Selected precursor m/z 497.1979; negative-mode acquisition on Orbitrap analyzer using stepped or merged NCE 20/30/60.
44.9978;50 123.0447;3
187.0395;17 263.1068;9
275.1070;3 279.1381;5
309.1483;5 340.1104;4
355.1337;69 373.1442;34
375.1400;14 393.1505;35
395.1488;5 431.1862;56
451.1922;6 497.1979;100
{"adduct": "[M+HCOO]-", "neutral_mass": "452.2010", "formula": "C24H30F2O6", "precursor_ion": "C25H31F2O8-", "neutral_losses": "CH2O2 (formic acid from the adduct) to 451.1922", "smiles": "CC1(C)OC2CC3C4CC(F)C5=CC(=O)C=CC5(C)C4(F)C(O)CC3(C)C2(C(=O)CO)O1", "name": "Fluocinolone acetonide"}
